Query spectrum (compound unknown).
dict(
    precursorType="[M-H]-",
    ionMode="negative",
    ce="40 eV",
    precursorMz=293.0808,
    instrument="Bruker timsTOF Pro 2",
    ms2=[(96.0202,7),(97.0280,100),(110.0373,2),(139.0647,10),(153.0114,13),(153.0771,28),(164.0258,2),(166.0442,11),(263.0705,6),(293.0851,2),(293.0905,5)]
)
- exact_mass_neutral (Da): 294.0884
- Proposed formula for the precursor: C13H14ClN4O2-
- Which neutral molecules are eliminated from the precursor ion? CH2O (formaldehyde) to 263.0705
- Based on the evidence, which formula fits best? C13H15ClN4O2
- Groups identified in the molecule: tertiary amine; benzene ring; morpholine; aryl chloride
- Structure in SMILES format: c1cc(C2CN(Cc3nc(=O)[nH][nH]3)CCO2)ccc1Cl
